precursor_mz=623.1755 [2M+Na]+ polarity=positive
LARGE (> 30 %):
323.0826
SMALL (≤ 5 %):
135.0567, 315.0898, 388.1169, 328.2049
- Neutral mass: 300.0932
- Give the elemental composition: C16H16N2O2S
- Formula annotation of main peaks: 323.0826 C16H16N2NaO2S+
- Tentative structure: c1ccc(C(=O)N2CC3CCC2C3)cc1Oc1nccs1
- Instrument: Bruker timsTOF Pro 2
- Which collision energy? 40 eV
- Collision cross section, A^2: 242.4
